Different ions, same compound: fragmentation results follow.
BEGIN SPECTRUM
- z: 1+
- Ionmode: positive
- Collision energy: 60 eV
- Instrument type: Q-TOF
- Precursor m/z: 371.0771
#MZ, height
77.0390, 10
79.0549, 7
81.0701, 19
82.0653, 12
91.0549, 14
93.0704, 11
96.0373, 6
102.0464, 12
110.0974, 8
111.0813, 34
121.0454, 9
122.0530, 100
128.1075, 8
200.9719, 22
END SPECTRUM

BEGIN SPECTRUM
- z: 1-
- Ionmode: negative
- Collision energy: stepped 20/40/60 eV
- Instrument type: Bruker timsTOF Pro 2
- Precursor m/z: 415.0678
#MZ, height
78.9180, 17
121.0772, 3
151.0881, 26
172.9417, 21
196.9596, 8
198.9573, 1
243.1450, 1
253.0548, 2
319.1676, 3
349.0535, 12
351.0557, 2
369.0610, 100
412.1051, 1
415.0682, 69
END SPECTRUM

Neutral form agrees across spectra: 370.0698 from 371.0771 as [M+H]+; 370.0696 from 415.0678 as [M+HCOO]-.
Formula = C16H20BrFN2O2
Fragments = from the [M+HCOO]- precursor, 369.0610 C16H19BrFN2O2-, 349.0535 C16H18BrN2O2-, 172.9417 C6H3BrF-, 151.0881 C8H11N2O-, 78.9180 Br-
Smiles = O=C(NC(C)c1ccc(Br)cc1F)NC1CC12CCOCC2
